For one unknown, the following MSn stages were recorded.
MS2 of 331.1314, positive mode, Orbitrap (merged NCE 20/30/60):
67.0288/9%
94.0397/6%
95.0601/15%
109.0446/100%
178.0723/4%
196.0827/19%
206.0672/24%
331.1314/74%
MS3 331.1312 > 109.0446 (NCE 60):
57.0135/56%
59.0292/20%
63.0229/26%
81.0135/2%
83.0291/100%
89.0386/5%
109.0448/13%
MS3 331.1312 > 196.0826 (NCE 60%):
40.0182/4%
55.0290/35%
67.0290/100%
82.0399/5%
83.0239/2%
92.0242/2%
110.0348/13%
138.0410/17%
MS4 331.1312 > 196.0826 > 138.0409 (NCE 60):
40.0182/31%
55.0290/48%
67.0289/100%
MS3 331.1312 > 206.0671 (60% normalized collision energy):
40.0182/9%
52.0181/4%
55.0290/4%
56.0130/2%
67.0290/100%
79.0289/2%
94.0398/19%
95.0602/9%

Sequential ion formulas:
C15H16FN6O2+ -(C8H10N6O2)-> C7H6F+
C15H16FN6O2+ -(C7H8FN)-> C8H8N5O2+
- Selected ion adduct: [M+H]+
- Which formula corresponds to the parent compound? C15H15FN6O2
- Structural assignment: C(=O)(Cn1cnc2c(nnn2CC)c1=O)NCc1ccc(F)cc1
